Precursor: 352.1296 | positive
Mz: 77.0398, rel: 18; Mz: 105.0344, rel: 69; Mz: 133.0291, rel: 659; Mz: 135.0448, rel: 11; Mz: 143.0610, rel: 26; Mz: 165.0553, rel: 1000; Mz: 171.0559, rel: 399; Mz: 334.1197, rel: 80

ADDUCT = [M+H]+
FORMULA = C19H17N3O4
FRAGMENTS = 171.0559 C10H7N2O+; 165.0553 C9H9O3+; 133.0291 C8H5O2+
SMILES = COc1ccc(CNC(=O)c2ccc(-n3cccn3)cc2)cc1C(=O)O
NAME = 2-methoxy-5-({[4-(1H-pyrazol-1-yl)phenyl]formamido}methyl)benzoic acid
INSTRUMENT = Bruker timsTOF Pro 2
COLLISION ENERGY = 40 eV
CCS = 175.7
